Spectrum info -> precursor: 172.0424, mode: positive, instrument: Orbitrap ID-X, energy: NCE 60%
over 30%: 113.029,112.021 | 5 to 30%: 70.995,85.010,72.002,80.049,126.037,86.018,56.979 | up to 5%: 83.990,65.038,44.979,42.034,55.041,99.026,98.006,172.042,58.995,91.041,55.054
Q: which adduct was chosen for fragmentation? [M+H]+. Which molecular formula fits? C7H9NO2S. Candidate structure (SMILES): Cc1ncsc1CCC(=O)O.
